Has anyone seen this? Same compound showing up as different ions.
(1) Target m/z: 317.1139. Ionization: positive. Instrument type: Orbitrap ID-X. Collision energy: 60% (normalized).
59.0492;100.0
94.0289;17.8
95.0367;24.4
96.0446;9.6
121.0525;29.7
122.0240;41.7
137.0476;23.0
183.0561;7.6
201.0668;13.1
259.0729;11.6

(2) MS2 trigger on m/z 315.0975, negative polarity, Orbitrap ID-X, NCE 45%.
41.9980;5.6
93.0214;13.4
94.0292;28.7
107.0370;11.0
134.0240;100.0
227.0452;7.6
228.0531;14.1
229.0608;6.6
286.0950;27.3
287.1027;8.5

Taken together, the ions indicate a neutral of 316.1066 from 317.1139 as [M+H]+; 316.1048 from 315.0975 as [M-H]-.
Candidate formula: C16H16N2O5
Fragment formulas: from the [M-H]- precursor, 286.0950 C15H14N2O4-, 228.0531 C12H8N2O3-, 134.0240 C7H4NO2-, 94.0292 C5H4NO-, 93.0214 C5H3NO-
Structure, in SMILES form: COCCOc1cc(C(=O)Nc2ccc3c(c2)OCO3)ccn1
